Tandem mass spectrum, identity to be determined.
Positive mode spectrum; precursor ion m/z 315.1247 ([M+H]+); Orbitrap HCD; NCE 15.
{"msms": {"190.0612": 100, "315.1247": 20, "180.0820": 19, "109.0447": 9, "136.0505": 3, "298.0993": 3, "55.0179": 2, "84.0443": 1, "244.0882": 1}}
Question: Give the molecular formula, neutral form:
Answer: C16H15FN4O2
Question: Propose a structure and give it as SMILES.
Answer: O=C(CCn1ccn2nccc2c1=O)NCc1ccc(F)cc1
Question: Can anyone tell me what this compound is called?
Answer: N-[(4-fluorophenyl)methyl]-3-{4-oxo-4H,5H-pyrazolo[1,5-a]pyrazin-5-yl}propanamide
